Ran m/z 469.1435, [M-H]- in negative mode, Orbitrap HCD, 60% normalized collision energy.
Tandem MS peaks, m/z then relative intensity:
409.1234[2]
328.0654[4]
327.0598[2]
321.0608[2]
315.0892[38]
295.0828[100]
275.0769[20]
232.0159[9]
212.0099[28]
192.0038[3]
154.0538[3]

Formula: C23H21F3N6S
Smiles: N#Cc1cc2cc(CN3CCC(Nc4ncnc5sc(CC(F)(F)F)cc45)CC3)ccc2[nH]1
